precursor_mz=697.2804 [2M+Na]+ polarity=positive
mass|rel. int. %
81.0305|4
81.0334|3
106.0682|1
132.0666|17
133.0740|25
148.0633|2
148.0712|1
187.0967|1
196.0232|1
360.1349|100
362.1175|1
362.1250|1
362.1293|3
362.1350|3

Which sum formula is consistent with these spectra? C16H23N3O3S
Write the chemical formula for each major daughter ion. 360.1349 C16H23N3NaO3S+; 133.0740 C6H10N2Na+; 81.0305 C3H6NaO+
Putative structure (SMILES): c1cccc(N(CC(O)CC)S(=O)(=O)c2c[nH]c(C(C)C)n2)c1
Which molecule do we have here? N-(2-hydroxybutyl)-N-phenyl-2-(propan-2-yl)-1H-imidazole-4-sulfonamide
MS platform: Bruker timsTOF Pro 2
Which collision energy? 60 eV
Collision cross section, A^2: 257.2
